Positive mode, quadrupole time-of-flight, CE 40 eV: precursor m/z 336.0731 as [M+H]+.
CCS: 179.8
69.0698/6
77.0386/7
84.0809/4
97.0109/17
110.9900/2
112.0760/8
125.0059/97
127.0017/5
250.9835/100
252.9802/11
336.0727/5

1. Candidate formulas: C10H14ClF4N3O3 (-0.5 ppm), C16H17NO3S2 (+2.5 ppm), C10H20Cl2FN3O2S (+6.2 ppm), C10H13F4NO7 (+9.0 ppm); 84 CHNOPSFCl formulas within 10 ppm
2. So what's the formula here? C16H17NO3S2
3. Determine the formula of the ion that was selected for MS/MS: C16H18NO3S2+
4. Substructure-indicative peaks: 84.0809 = tetrahydropyridinium (piperidine type); 77.0386 = phenyl
5. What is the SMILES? O=C(c1ccc(S(=O)(=O)c2ccccc2)s1)N1CCCCC1
